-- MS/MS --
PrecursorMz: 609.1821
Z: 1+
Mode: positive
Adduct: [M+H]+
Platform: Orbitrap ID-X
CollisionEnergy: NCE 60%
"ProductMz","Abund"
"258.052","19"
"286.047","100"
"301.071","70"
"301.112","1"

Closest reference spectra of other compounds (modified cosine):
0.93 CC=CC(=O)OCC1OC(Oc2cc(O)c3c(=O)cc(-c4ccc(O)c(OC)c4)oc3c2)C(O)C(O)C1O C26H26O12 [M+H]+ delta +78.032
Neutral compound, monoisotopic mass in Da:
608.1741
Possible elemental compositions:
C29H36O10S2 (-0.3 ppm), C28H32O15 (+1.2 ppm), C29H27F6N4O2P (-4.5 ppm); 471 CHNOPSFCl formulas within 5 ppm
What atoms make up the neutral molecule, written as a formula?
C28H32O15
Class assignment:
Phenylpropanoids and polyketides > Flavonoids > Flavonoid glycosides
Natural-product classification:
Shikimates and Phenylpropanoids > Flavonoids
Structure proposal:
COc1cc(-c2cc(=O)c3c(O)cc(OC4OC(CO)C(O)C(O)C4OC4OC(C)C(O)C(O)C4O)cc3o2)ccc1O
What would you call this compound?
7-O-[alpha-L-rhamnosyl-(1->2)-beta-D-glucosyl]chrysoeriol
